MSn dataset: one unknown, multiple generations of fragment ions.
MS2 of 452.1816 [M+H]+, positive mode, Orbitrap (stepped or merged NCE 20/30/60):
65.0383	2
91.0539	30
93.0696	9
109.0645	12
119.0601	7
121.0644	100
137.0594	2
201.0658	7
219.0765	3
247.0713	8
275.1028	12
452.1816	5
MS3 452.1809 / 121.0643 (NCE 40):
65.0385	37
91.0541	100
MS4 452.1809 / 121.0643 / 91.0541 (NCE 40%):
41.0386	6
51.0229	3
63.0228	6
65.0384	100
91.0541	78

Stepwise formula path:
C24H26N3O6+, minus C16H17N3O5 gives C8H9O+, minus CH2O gives C7H7+
formula	C24H25N3O6
smiles	CCOC(=O)c1nn(-c2ccc(C)cc2)c(=O)cc1OCC(=O)NCc1ccccc1OC
